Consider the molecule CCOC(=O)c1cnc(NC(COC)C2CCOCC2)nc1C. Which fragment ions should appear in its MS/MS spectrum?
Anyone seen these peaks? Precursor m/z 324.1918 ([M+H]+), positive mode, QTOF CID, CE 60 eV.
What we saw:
77.039 (0.46) 79.055 (0.34) 81.045 (0.09) 81.070 (0.26) 83.050 (0.25) 91.055 (0.26) 93.045 (0.11) 94.029 (0.34) 95.025 (0.12) 108.056 (0.25) 136.051 (0.73) 137.035 (0.16) 148.051 (0.55) 154.061 (0.72) 166.061 (1.00) 178.061 (0.34)
Collision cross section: 181.9
